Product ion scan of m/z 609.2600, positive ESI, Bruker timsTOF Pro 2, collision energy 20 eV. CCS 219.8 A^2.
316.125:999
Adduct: [2M+Na]+
Formula: C12H18F3N3O2
Rdbe: 4
